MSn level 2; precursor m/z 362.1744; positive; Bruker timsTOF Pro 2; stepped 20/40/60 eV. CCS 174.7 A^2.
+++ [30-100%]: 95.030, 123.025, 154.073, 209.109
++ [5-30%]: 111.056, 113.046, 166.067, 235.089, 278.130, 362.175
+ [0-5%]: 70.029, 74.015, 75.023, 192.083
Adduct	[M+H]+
Candidate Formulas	C16H20FN7O2 (+2.4 ppm), C13H24FN7O2S (-6.9 ppm), C21H20FN5 (-8.7 ppm), C16H25F2N3O2S (+9.9 ppm); 61 CHNOPSFCl formulas within 10 ppm
Formula	C16H20FN7O2
Fragments	235.089 C12H12FN2O2+; 209.109 C11H14FN2O+; 154.073 C5H8N5O+; 123.025 C7H4FO+; 95.030 C6H4F+
Rdbe	10
Smiles	CC(NC(=O)N1CCN(C(=O)c2cccc(F)c2)CC1)c1nnnn1C
Name	4-(3-fluorobenzoyl)-N-[1-(1-methyl-1H-1,2,3,4-tetrazol-5-yl)ethyl]piperazine-1-carboxamide
